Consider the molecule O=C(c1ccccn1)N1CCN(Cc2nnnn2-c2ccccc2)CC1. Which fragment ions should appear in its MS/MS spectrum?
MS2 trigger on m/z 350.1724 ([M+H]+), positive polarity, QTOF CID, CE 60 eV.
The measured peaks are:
mass/charge;Relative intensity;Annotation
78.0338;100;C5H4N+
83.0604;6;C4H7N2+
97.0763;31;C5H9N2+
98.0840;66;C5H10N2+
105.0450;29;C6H5N2+
106.0291;19;C6H4NO+
149.0716;22;C8H9N2O+
175.0873;8;C10H11N2O+
Collision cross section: 179.7
